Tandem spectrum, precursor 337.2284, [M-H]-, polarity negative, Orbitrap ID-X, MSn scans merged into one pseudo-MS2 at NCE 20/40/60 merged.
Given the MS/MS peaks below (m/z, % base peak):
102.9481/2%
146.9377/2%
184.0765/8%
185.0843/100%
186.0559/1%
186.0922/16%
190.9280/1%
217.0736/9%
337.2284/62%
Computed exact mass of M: 338.2358
Molecular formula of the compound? C22H30N2O
State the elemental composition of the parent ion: C22H29N2O-
Based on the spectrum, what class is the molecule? Organoheterocyclic compounds > Quinolines and derivatives
Connectivity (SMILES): Cc1[nH]c2c(C)cccc2c(=O)c1CN1CC2(C)CC1CC(C)(C)C2
